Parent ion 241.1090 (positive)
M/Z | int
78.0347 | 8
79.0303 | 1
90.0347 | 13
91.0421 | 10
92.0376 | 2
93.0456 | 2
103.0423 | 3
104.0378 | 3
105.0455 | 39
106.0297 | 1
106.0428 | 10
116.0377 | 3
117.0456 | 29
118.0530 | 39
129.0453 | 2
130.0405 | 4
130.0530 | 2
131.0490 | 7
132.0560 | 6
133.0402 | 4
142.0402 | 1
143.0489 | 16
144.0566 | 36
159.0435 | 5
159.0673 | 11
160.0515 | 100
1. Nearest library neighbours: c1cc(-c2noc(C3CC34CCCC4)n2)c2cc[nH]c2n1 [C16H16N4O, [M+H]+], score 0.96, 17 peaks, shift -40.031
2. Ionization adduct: [M+H]+
3. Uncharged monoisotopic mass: 240.1011
4. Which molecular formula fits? C13H12N4O
5. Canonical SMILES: c1cc(-c2noc(C3CCC3)n2)c2cc[nH]c2n1
6. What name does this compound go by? 5-cyclobutyl-3-{1H-pyrrolo[2,3-b]pyridin-4-yl}-1,2,4-oxadiazole
7. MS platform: Bruker timsTOF Pro 2
8. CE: 60 eV
9. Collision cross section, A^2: 158.5
